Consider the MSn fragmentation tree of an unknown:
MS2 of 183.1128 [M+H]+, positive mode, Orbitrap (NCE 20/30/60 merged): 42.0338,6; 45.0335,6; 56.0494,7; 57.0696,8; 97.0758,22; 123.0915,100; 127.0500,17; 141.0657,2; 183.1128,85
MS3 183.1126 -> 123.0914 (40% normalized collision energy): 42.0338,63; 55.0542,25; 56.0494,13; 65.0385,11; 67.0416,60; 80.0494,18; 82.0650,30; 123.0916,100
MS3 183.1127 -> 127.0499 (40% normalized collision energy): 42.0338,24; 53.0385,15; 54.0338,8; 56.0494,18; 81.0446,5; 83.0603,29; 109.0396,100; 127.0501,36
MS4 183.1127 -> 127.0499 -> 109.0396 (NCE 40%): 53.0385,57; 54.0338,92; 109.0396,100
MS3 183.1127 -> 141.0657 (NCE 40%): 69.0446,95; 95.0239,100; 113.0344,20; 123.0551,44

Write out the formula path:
C9H15N2O2+ -(C2H4O2)-> C7H11N2+
C9H15N2O2+ -(C4H8)-> C5H7N2O2+ -(H2O)-> C5H5N2O+
C9H15N2O2+ -(C3H6)-> C6H9N2O2+
{"formula": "C9H14N2O2", "smiles": "n1[nH]c(C)c(C(C)CC(=O)O)c1C"}
